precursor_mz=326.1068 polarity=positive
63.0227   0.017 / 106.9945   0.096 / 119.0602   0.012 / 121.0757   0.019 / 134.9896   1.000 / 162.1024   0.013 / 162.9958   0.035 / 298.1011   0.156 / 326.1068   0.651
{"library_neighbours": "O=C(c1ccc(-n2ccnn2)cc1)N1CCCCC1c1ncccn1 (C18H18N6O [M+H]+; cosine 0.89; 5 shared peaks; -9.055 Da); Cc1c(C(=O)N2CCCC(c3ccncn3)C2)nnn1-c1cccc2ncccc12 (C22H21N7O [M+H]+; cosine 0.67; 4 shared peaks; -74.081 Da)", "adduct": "[M+H]+", "candidate_formulas": "C16H15N5OS (-0.6 ppm), C9H18F3NO8 (+3.3 ppm), C7H15F4N5O5 (-4.3 ppm); 28 CHNOPSFCl formulas within 5 ppm", "formula": "C16H15N5OS", "smiles": "n1ccccc1N1CCN(C(=O)c2ccc3snnc3c2)CC1", "instrument": "Orbitrap ID-X", "collision_energy": "merged NCE 20/30/60"}
